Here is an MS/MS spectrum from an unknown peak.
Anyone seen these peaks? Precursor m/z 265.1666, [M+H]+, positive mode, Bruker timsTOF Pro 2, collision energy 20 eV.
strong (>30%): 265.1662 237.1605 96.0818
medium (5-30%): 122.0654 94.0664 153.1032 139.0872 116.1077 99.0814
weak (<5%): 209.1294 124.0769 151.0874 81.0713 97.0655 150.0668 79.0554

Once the [M+H]+ adduct is accounted for, M = 265.1666 - 1.0073 = 264.1593 Da.
Against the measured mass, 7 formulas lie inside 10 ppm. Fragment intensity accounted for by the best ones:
C10H21FN4O3 -1.7 ppm, 69%
C13H20N4O2 +2.6 ppm, 77%
C11H25N2O3P -3.6 ppm, 36%
C12H25ClN2O2 -4.3 ppm, 8%
C8H21ClN8 +5.9 ppm, 52%
Fragment-based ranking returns C13H20N4O2; error = +2.6 ppm, RDBE = 6.
Can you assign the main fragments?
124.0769 C7H10NO+, loss of C6H11N3O
116.1077 C6H14NO+, loss of C7H7N3O
99.0814 C6H11O+, loss of C7H10N4O
96.0818 C6H10N+, loss of C7H11N3O2
94.0664 C6H8N+, loss of C7H13N3O2
The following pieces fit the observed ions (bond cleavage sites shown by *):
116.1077 *NCC1(C)CCOC1
99.0814 *CC1(C)CCOC1
Output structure CC1(CNC(=O)C2CCc3[nH]nnc3C2)CCOC1, formula C13H20N4O2.
